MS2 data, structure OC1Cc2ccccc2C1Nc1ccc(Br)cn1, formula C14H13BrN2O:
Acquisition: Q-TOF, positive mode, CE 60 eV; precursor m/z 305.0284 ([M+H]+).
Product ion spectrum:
76.019:5[C5H2N+] 77.040:51[C6H5+] 79.055:49[C6H7+] 91.055:21[C7H7+] 93.045:5[C5H5N2+] 94.054:14[C5H6N2+] 103.055:53[C8H7+] 105.071:100[C8H9+] 115.055:39[C9H7+] 133.065:48[C9H9O+] 155.945:45[C5H3BrN+] 172.971:39[C5H6BrN2+]
Ion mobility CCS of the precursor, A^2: 159.1
